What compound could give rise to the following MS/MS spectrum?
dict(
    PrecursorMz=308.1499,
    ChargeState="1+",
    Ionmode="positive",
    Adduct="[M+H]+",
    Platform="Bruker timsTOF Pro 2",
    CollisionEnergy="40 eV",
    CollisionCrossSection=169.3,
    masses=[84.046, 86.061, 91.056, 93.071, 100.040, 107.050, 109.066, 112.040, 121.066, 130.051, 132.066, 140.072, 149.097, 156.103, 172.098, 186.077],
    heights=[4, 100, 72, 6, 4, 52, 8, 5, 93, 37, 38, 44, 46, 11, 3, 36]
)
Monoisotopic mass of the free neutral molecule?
307.1420
Write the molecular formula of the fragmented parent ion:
C16H22NO5+
Which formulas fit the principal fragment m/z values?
149.097 C10H13O+, 121.066 C8H9O+, 107.050 C7H7O+, 91.056 C7H7+, 86.061 C4H8NO+
m/z 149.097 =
C10H13O+
To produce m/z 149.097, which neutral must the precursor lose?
C6H9NO4
Elemental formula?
C16H21NO5
Sum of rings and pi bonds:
7
Can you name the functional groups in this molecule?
carboxylic acid, amide, benzene ring, morpholine
Compound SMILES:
CCC(Oc1ccccc1C)C(=O)N1CCOC(C(=O)O)C1
